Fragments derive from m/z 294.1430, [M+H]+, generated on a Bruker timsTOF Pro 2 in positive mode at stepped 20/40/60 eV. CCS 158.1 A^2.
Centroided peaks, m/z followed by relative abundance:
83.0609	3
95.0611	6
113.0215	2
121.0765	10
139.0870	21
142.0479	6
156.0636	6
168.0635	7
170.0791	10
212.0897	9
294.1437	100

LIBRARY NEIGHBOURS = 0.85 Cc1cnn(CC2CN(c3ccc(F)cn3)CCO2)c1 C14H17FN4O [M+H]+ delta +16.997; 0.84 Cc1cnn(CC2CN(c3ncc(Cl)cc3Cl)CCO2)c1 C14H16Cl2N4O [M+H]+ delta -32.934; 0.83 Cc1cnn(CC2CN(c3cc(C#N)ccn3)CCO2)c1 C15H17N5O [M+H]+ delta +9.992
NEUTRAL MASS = 293.1351
FORMULA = C12H18F3N3O2
PRECURSOR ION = C12H19F3N3O2+
FRAGMENTS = 212.0897 C8H13F3NO2+; 170.0791 C6H11F3NO+; 168.0635 C6H9F3NO+; 156.0636 C5H9F3NO+; 142.0479 C4H7F3NO+; 139.0870 C7H11N2O+; 121.0765 C7H9N2+
SMILES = Cc1cnn(CC2CN(CC(O)C(F)(F)F)CCO2)c1
